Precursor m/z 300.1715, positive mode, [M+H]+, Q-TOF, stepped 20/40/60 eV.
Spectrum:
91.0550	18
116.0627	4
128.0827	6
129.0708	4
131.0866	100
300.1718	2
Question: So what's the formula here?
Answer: C17H21N3O2
Question: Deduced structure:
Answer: Cc1noc(C(C)NC(=O)CC2CCCc3ccccc32)n1
Question: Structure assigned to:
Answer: N-[1-(3-methyl-1,2,4-oxadiazol-5-yl)ethyl]-2-(1,2,3,4-tetrahydronaphthalen-1-yl)acetamide
